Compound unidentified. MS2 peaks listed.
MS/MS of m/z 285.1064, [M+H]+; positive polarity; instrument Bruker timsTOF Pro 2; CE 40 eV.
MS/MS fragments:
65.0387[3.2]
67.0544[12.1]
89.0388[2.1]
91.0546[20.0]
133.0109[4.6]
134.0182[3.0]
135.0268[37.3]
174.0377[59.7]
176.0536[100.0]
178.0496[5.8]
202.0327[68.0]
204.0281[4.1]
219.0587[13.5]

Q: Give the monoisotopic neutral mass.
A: 284.0983
Q: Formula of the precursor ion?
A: C16H17N2OS+
Q: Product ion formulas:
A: 202.0327 C11H8NOS+, 176.0536 C10H10NS+, 174.0377 C10H8NS+
Q: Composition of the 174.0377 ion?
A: C10H8NS+
Q: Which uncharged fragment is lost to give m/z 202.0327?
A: C5H9N
Q: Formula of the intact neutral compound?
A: C16H16N2OS
Q: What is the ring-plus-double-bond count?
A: 10
Q: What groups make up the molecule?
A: amide; benzene ring; thiazole
Q: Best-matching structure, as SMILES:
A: Cc1nc(-c2ccc(C(=O)NC3CC=CC3)cc2)cs1
